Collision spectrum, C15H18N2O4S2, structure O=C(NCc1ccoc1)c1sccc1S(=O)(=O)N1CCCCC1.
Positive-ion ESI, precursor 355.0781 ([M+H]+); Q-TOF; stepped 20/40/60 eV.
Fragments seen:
strong (>30%): 81.0347 269.9896
medium (5-30%): 86.0977 174.9525 258.0264 355.0788
weak (<5%): 84.0819 273.0371
